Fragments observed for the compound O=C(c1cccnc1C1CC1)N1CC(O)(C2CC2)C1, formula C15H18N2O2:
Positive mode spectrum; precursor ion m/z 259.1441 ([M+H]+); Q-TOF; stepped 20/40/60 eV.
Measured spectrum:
strong (>30%): 117.0582 118.0658 146.0609 259.1446
medium (5-30%): 91.0549 175.0876
weak (<5%): 89.0391 90.0467 92.0522 129.0465 130.0663 148.0769 160.0639
CCS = 163.4
